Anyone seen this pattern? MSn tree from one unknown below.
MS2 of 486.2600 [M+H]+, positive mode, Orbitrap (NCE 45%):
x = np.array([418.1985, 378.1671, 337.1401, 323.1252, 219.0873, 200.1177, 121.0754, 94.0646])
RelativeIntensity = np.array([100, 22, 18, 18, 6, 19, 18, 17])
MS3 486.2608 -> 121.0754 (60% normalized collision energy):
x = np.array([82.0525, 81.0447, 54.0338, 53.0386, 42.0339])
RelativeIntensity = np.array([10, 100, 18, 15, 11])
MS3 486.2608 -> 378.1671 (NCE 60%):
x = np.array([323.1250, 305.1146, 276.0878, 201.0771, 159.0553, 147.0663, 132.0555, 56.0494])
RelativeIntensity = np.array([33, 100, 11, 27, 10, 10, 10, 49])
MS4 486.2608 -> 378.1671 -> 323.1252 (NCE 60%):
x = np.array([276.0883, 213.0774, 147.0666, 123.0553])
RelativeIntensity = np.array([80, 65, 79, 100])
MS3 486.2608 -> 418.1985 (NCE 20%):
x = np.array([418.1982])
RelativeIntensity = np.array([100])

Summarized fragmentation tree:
C27H32N7O2+ -(C20H23N5O2)-> C7H9N2+
C27H32N7O2+ -(C8H12)-> C19H20N7O2+ -(C3H5N)-> C16H15N6O2+
C27H32N7O2+ -(C5H8)-> C22H24N7O2+
- Determine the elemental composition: C27H31N7O2
- Annotated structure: C#CCN1CCN(c2ccc(Nc3ncc4c(C)c(C(C)=O)c(=O)n(C5CCCC5)c4n3)nc2)CC1
- Can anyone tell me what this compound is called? Palbociclib-propargyl
